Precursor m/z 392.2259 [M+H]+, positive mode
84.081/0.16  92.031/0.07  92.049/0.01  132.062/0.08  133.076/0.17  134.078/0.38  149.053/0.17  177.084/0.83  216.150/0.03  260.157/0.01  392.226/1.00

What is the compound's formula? C20H27F2N5O
Can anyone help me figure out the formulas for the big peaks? 177.084 C7H11F2N2O+, 149.053 C5H7F2N2O+, 134.078 C6H10F2N+, 133.076 C8H9N2+, 132.062 C6H8F2N+, 92.031 C3H4F2N+, 84.081 C5H10N+
Predicted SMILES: c1cccc2c1nc(C)n2C1CCN(C(=O)NC2CCN(CC(F)F)C2)CC1
Instrument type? Bruker timsTOF Pro 2
Collision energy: stepped 20/40/60 eV
Collision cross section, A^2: 194.9
